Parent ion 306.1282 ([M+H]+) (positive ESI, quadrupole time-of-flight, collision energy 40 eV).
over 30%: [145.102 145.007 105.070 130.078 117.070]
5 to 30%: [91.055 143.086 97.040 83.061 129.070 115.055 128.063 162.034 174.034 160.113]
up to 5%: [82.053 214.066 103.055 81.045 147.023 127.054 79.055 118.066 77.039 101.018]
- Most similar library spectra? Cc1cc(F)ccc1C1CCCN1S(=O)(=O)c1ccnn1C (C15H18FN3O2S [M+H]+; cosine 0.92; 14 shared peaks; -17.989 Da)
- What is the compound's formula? C15H19N3O2S
- Assign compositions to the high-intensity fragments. 145.102 C11H13+; 145.007 C4H5N2O2S+; 105.070 C8H9+
- Characteristic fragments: 91.055 = benzyl/tropylium
- Annotation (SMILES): Cc1cccc(C2CCCN2S(=O)(=O)c2ccnn2C)c1
